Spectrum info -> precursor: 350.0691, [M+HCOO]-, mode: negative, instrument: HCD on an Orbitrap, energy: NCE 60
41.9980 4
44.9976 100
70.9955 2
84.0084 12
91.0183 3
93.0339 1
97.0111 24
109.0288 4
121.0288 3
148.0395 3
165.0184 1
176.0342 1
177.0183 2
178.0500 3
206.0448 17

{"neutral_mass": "305.0722", "formula": "C15H15NO4S", "smiles": "Cc1ccsc1C(O)CNC(=O)c1ccc2c(c1)OCO2"}
